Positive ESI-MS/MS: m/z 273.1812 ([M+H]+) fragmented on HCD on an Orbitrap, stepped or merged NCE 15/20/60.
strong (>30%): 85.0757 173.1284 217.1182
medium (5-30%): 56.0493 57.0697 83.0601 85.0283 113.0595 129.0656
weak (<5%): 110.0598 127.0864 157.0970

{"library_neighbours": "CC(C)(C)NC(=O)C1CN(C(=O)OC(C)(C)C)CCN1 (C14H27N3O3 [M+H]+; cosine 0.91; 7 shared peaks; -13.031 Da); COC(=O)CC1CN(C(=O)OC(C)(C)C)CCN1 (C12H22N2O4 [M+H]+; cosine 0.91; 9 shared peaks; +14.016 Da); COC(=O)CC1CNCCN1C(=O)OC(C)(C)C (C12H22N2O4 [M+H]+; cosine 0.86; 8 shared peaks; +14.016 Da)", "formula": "C13H24N2O4", "fragments": "217.1182 C9H17N2O4+; 173.1284 C8H17N2O2+; 85.0757 C4H9N2+", "neutral_losses": "C4H8 (butene) to 217.1182; C5H8O2 (a Boc group, as isobutene + CO2) to 173.1284", "diagnostic_ions": "57.0697 = butyl cation", "smiles": "CCOC(=O)CC1CN(C(=O)OC(C)(C)C)CCN1"}
